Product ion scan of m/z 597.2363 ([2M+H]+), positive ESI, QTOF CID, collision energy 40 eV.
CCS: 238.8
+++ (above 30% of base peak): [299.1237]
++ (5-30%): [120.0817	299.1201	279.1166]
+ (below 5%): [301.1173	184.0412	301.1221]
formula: C14H19FN2O2S
smiles: c1c(N(C)C)cccc1S(=O)(=O)N1CC2C(CF)C2C1
